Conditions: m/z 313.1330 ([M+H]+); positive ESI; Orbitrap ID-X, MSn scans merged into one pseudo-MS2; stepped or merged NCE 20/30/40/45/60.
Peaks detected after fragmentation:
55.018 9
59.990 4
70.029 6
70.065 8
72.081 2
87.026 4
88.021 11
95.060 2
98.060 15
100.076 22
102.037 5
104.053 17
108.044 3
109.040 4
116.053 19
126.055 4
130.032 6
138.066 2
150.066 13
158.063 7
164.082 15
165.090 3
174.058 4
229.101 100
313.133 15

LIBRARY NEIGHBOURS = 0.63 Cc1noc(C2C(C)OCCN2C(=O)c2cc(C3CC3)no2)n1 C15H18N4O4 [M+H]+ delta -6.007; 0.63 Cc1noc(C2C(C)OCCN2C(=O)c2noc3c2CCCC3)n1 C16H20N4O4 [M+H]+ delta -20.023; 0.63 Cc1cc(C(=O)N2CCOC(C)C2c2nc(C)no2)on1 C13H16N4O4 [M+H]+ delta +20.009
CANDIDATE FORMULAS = C13H20N4O3S (+0.4 ppm), C14H13FN8 (+3.2 ppm), C12H24O7S (+4.6 ppm), C11H25N2O4PS (-4.9 ppm); 20 CHNOPSFCl formulas within 5 ppm
FORMULA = C13H20N4O3S
FRAGMENTS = 229.101 C10H17N2O2S+; 164.082 C8H10N3O+; 150.066 C7H8N3O+; 116.053 C5H10NS+; 104.053 C4H10NS+; 100.076 C5H10NO+; 98.060 C5H8NO+; 88.021 C3H6NS+
DIAGNOSTIC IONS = 100.076 = methylene-morpholinium
SMILES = Cc1nnc(CN2CCOC(C(=O)N3CCSCC3)C2)o1
